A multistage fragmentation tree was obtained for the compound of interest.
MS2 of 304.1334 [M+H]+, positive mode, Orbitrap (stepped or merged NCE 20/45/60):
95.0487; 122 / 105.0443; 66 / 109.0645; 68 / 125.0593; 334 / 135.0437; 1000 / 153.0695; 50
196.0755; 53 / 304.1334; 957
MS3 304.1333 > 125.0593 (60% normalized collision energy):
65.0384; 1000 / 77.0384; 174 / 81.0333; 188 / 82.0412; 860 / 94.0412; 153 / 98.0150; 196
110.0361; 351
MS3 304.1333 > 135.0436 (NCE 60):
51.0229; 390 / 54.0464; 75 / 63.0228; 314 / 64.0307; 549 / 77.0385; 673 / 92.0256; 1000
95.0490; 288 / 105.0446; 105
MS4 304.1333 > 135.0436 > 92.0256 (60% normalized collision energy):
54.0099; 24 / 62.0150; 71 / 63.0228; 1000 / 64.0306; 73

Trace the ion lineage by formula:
C20H18NO2+ -(C12H11N)-> C8H7O2+ -(C2H3O)-> C6H4O+
What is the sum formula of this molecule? C20H17NO2
Identify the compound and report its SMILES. COc1cccc(C(=O)Nc2cccc(-c3ccccc3)c2)c1
What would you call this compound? N-[1,1'-biphenyl]-3-yl-3-methoxybenzamide
